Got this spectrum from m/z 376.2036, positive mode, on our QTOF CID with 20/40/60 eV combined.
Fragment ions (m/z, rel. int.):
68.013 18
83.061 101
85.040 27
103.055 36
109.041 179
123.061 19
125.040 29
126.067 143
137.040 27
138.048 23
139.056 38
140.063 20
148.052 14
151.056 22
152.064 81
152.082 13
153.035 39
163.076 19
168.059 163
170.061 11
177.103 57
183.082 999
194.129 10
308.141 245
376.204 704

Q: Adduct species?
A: [M+H]+
Q: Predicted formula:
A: C20H26FN3O3
Q: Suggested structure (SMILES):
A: COc1cc(F)c(C(C)NC(=O)c2cnn(C3CCCC3)c2C)cc1OC
